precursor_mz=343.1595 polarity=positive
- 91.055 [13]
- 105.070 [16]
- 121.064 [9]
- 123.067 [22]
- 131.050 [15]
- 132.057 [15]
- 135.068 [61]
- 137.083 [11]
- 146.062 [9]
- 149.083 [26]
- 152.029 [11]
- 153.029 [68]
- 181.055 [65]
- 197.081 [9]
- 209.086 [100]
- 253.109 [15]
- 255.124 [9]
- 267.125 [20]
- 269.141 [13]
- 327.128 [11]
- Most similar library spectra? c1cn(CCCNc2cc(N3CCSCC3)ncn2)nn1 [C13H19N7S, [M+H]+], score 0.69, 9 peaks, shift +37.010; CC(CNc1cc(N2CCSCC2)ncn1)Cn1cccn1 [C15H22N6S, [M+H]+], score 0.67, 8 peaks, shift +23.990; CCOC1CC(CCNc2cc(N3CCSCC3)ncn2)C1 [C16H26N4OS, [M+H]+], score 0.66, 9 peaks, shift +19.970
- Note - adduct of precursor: [M+H]+
- Predicted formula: C18H22N4OS
- Fragment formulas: 267.125 C15H15N4O+, 253.109 C14H13N4O+, 209.086 C9H13N4S+, 181.055 C7H9N4S+, 149.083 C7H9N4+, 132.057 C7H6N3+, 123.067 C5H7N4+, 105.070 C8H9+
- Diagnostic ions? 91.055 = benzyl/tropylium
- Structure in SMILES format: N1(c2cc(N3CCSCC3)ncn2)CCc2c(cccc2OC)C1
- Which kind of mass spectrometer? Bruker timsTOF Pro 2
- Energy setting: 60 eV
- Collision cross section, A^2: 188.5
